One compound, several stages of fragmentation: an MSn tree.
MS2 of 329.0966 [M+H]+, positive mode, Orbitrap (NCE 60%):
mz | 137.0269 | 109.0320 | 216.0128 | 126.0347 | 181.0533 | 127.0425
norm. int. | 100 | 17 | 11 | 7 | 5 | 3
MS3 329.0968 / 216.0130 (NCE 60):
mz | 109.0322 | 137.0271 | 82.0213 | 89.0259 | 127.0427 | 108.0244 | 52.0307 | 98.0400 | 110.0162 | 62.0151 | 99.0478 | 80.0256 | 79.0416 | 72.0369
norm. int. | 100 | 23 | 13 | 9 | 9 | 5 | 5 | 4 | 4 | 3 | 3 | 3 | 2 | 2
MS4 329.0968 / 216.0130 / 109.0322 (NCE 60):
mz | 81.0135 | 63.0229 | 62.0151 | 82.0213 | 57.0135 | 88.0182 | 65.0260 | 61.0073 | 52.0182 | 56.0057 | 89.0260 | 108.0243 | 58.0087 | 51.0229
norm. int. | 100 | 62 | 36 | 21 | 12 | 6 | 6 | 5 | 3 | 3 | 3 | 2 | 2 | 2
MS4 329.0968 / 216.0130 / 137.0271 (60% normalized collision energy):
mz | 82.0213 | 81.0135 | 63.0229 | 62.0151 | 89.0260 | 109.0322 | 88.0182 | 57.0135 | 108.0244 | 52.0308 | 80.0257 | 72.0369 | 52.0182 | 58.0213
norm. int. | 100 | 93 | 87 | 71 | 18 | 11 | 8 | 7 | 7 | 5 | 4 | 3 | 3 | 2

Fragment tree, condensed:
C14H18FN2O4S+, minus C6H11NO gives C8H7FNO3S+, minus C2H3O3S gives C6H4FN+
C14H18FN2O4S+, minus C6H11NO gives C8H7FNO3S+, minus CH3O2S gives C7H4FNO+
Formula	C14H17FN2O4S
Smiles	CS(=O)(=O)Nc1cc(C(=O)N2CCOCC23CC3)ccc1F
